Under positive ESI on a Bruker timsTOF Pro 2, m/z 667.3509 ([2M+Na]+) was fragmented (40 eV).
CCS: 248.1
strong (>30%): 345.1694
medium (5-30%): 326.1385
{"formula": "C19H22N4O", "fragments": "345.1694 C19H22N4NaO+"}
